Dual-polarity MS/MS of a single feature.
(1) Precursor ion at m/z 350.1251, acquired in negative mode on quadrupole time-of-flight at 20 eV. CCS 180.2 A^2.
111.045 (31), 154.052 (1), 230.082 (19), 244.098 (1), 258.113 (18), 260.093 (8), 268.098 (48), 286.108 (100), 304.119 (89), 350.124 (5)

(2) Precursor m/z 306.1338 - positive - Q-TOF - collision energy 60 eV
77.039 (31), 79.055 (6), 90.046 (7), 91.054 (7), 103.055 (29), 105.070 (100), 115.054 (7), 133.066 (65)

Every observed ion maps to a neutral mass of 305.1269 from 350.1251 as [M+HCOO]-; 305.1265 from 306.1338 as [M+H]+.
What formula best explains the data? C16H19NO5
Which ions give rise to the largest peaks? from the [M+H]+ precursor, 133.066 C9H9O+, 105.070 C8H9+, 103.055 C8H7+, 90.046 C7H6+, 77.039 C6H5+
Which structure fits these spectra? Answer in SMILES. O=C(NC1CCOc2ccccc21)C1=CC(O)C(O)C(O)C1
Proper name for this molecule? (3R,4S,5R)-N-(3,4-dihydro-2H-1-benzopyran-4-yl)-3,4,5-trihydroxycyclohex-1-ene-1-carboxamide
